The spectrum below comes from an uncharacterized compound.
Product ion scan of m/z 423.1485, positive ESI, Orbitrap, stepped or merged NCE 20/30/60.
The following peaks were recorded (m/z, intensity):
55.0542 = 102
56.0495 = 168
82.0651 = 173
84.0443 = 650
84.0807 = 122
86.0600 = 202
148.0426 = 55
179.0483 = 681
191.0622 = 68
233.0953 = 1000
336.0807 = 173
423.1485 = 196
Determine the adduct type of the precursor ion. [M+H]+
Neutral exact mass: 422.1424
Which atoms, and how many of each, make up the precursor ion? C19H24FN4O4S+
Interpreted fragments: 233.0953 C9H17N2O3S+; 179.0483 C5H11N2O3S+; 84.0443 C4H6NO+
What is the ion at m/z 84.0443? C4H6NO+
Assign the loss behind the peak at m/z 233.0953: C10H7FN2O
What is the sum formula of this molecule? C19H23FN4O4S
Note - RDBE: 10
Functional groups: sulfonamide; benzene ring; morpholine; pyrrolidine; aryl fluoride
Resolved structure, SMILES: O=S(=O)(N1CCOCC1)N1CCC(COc2ccc(-c3cccc(F)c3)nn2)C1
